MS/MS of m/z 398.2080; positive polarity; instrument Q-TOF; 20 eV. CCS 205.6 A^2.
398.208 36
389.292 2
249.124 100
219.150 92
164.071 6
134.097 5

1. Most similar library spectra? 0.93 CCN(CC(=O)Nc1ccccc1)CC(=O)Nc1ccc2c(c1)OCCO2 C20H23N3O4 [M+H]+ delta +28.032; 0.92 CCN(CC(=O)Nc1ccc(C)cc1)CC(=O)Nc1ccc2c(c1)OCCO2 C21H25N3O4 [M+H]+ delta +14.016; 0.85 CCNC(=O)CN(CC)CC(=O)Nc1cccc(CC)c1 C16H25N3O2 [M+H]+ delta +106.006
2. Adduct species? [M+H]+
3. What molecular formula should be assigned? C22H27N3O4
4. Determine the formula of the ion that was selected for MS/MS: C22H28N3O4+
5. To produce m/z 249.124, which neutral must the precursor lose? C9H11NO
6. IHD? 11
7. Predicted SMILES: C(=O)(CN(CC)CC(=O)Nc1ccc(CC)cc1)Nc1ccc2c(c1)OCCO2
